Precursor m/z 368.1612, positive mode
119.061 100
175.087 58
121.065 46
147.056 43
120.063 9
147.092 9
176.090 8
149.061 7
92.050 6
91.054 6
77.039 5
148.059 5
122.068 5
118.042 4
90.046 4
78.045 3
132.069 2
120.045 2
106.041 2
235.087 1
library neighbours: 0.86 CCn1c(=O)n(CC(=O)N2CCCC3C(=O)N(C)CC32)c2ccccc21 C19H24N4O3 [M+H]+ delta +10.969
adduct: [M+H]+
neutral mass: 367.1532
formula: C20H21N3O4
precursor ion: C20H22N3O4+
smiles: n1(CC)c(=O)n(CC(=O)NCc2ccc(C(=O)OC)cc2)c2ccccc21
instrument: Bruker timsTOF Pro 2
collision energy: 60 eV
ccs: 195.7
